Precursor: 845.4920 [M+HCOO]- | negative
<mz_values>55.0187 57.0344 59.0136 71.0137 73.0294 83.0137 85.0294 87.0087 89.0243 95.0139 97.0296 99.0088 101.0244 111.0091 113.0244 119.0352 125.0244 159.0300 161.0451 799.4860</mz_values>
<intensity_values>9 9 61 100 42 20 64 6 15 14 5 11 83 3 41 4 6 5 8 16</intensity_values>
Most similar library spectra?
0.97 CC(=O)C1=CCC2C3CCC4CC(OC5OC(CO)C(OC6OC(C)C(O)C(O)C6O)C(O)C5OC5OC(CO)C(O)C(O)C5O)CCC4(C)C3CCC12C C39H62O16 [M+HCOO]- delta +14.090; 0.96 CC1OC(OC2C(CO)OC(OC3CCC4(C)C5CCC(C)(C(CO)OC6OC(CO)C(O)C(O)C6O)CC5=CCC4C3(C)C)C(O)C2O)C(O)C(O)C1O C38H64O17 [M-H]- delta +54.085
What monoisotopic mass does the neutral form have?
800.4922
Which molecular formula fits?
C42H72O14
Annotated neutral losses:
CH2O2 (formic acid from the adduct) to 799.4860
Name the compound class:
Lipids and lipid-like molecules > Steroids and steroid derivatives > Steroidal glycosides
Which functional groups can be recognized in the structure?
alcohol; glycoside; steroid-type tetracycle
Suggested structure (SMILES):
CC(CCC(O)C(C)(C)O)C1CCC2(C)C3CC=C4C(CCC(OC5OC(COC6OC(CO)C(O)C(O)C6O)C(O)C(O)C5O)C4(C)C)C3(C)C(O)CC12C
Which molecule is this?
Mogroside II-A2
Instrument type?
Orbitrap ID-X
Which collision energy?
merged NCE 15/20/30/60
